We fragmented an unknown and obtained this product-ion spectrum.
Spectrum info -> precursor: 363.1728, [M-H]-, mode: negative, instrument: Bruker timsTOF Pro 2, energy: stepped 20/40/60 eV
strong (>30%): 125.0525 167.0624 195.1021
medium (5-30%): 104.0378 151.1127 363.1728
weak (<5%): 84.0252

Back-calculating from [M-H]-, 363.1728 + 1.0073 yields a neutral mass of 364.1801 Da.
Mass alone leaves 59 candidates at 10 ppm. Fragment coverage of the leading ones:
C19H25FN2O4 +0.7 ppm, 100%
C12H25FN8O2S -1.2 ppm, 100%
C17H27F3N2OS +1.3 ppm, 100%
C16H26F2N2O5 -2.5 ppm, 100%
C12H22F2N8O3 +4.9 ppm, 100%
Tie-break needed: C19H25FN2O4 = C16H26F2N2O5 on fragment coverage. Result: C19H25FN2O4 (+0.7 ppm, RDBE 8).
Interpretation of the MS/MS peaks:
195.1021 C11H15O3-, loss of C8H9FN2O
167.0624 C8H8FN2O-, loss of C11H16O3
151.1127 C10H15O-, loss of C9H9FN2O3
125.0525 C6H6FN2-, loss of C13H18O4
104.0378 C6H4N2-, loss of C13H20FO4
Cleaved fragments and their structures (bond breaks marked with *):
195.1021 *C(=O)C(C)(CC(=O)O)C1CCCCC1
167.0624 *Nc1cc(NC(C)=O)ccc1F
125.0525 *Nc1ccc(F)c(N*)c1
Our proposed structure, CC(=O)Nc1ccc(F)c(NC(=O)C(C)(CC(=O)O)C2CCCCC2)c1, matches the formula C19H25FN2O4.
